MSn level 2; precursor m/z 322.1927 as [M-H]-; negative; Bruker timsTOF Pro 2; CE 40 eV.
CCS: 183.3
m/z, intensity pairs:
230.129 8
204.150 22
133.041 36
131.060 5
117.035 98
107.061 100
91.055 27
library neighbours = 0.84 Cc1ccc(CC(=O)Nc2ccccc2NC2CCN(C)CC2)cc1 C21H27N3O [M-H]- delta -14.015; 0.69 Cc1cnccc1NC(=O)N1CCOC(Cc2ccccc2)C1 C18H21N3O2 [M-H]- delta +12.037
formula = C20H25N3O
fragments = 204.150 C12H18N3-, 133.041 C7H5N2O-, 117.035 C8H5O-, 107.061 C6H7N2-, 91.055 C7H7-
name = N-{2-[(1-methylpiperidin-4-yl)amino]phenyl}-2-phenylacetamide
smiles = CN1CCC(Nc2ccccc2NC(=O)Cc2ccccc2)CC1
